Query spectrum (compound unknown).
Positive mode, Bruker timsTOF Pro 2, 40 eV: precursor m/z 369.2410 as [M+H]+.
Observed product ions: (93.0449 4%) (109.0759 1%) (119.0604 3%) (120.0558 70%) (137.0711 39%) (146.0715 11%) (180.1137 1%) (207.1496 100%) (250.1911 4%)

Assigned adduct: [M+H]+. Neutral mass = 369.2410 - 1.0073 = 368.2337 Da.
Of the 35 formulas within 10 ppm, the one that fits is C20H28N6O (+3.4 ppm, RDBE 10).
Consistent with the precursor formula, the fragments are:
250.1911 C14H24N3O+, loss of C6H5N3
207.1496 C12H19N2O+, loss of C8H10N4
146.0715 C8H8N3+, loss of C12H21N3O
137.0711 C7H9N2O+, loss of C13H20N4
120.0558 C6H6N3+, loss of C14H23N3O
Bond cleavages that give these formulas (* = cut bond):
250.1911 *C(C)NC(=O)c1cnn(CCC(C)C)c1C(C)C
207.1496 *C(=O)c1cnn(CCC(C)C)c1C(C)C
146.0715 *C(C)c1nnc2ccccn12
137.0711 *C(=O)c1cnn(*)c1C(C)C
Final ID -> CC(C)CCn1ncc(C(=O)NC(C)c2nnc3ccccn23)c1C(C)C | C20H28N6O
